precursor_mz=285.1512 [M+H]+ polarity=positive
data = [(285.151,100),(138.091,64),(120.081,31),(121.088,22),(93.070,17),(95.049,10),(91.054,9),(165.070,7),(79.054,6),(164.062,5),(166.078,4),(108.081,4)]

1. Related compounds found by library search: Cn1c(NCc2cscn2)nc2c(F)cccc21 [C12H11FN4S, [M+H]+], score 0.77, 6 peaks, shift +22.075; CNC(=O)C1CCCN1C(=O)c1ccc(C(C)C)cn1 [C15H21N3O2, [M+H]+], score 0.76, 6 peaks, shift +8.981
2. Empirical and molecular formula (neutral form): C16H17FN4
3. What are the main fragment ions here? 166.078 C8H9FN3+; 164.062 C8H7FN3+; 120.081 C8H10N+; 108.081 C7H10N+; 91.054 C7H7+
4. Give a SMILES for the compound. Cc1ccc(CNc2nc3ccc(F)cc3n2C)nc1C
5. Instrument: Orbitrap ID-X
6. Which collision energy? merged NCE 20/45/60
